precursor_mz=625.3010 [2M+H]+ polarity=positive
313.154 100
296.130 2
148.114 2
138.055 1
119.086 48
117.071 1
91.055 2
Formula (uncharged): C18H20N2O3. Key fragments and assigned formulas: 313.154 C18H21N2O3+; 119.086 C9H11+. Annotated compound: 4-({[2-(2-methylphenyl)ethyl]carbamoyl}methoxy)benzamide. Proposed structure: Cc1ccccc1CCNC(=O)COc1ccc(C(N)=O)cc1. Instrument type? Bruker timsTOF Pro 2. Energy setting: 20/40/60 eV combined. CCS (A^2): 243.7.
